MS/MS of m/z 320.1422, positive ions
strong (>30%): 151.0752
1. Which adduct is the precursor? [M+H]+
2. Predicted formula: C16H21N3O2S
3. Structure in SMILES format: COc1ccc(CNCCCSc2ncccn2)c(OC)c1
4. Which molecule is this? N-(2,4-dimethoxybenzyl)-N-[3-(2-pyrimidinylsulfanyl)propyl]amine
5. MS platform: Orbitrap ID-X
6. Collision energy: NCE 20
